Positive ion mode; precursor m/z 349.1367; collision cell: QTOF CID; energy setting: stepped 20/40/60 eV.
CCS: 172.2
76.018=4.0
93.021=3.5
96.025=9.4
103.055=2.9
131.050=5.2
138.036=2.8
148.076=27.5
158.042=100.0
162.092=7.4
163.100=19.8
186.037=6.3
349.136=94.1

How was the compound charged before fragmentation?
[M+H]+
Assigned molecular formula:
C18H18F2N2O3
Identify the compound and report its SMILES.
COc1cccc2c1N(C(=O)c1cc(OCC(F)F)ccn1)CCC2
